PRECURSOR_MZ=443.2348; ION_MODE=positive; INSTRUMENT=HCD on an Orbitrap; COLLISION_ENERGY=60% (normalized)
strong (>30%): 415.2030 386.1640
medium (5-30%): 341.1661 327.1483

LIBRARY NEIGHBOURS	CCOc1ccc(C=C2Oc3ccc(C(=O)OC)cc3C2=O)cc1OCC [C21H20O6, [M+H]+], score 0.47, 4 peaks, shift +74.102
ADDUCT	[M+H]+
NEUTRAL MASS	442.2256
FORMULA	C28H30N2O3
FRAGMENTS	415.2030 C26H27N2O3+; 386.1640 C24H22N2O3+; 341.1661 C23H21N2O+
CLASS	Benzopyrans / 1-benzopyrans
SMILES	CCN=c1cc2oc3cc(NCC)c(C)cc3c(-c3ccccc3C(=O)OCC)c-2cc1C
NAME	RHODAMINE 6G
